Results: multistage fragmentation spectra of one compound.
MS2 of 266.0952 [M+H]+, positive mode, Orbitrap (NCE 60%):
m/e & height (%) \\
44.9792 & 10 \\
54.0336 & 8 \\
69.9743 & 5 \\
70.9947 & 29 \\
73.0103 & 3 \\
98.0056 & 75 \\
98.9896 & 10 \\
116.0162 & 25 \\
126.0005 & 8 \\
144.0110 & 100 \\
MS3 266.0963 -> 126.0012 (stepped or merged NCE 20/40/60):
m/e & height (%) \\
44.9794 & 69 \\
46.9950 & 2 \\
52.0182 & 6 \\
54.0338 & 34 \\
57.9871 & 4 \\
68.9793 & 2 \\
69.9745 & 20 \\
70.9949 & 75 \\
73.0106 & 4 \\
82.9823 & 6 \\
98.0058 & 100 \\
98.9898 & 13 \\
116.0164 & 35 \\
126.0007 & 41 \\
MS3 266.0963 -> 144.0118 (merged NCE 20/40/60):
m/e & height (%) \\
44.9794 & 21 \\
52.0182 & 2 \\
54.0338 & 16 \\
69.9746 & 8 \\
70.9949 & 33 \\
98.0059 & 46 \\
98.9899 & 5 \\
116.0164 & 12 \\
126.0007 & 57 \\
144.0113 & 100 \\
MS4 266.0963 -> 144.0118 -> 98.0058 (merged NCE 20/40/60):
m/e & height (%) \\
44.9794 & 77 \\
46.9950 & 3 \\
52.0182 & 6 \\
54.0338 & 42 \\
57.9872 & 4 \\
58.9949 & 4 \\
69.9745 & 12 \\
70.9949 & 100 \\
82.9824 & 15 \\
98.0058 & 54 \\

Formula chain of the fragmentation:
C12H16N3O2S+ -(C7H12N2O)-> C5H4NOS+
formula: C12H15N3O2S
smiles: Cc1cc(C(=O)N2CCC3(CNC(=O)C3)C2)ns1
